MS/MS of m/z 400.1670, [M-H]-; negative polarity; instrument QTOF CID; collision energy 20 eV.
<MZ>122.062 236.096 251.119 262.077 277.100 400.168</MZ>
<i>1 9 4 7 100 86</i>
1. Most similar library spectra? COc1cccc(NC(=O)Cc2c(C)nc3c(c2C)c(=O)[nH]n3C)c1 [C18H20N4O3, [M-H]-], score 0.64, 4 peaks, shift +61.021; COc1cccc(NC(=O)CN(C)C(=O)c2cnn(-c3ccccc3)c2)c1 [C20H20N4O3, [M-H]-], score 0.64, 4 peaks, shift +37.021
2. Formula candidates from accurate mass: C24H23N3O3 (+0.8 ppm), C17H29ClN5O2P (-1.2 ppm), C19H23F4N3O2 (+4.1 ppm), C15H30Cl2FN5O2 (-4.4 ppm), C17H28FN5OS2 (+5.8 ppm); 103 CHNOPSFCl formulas within 10 ppm
3. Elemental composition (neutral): C24H23N3O3
4. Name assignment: N-(2-methoxyphenyl)-2-{2-[(4-methoxyphenyl)methyl]-1H-1,3-benzodiazol-1-yl}acetamide
5. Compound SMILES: COc1ccc(Cc2nc3ccccc3n2CC(=O)Nc2ccccc2OC)cc1
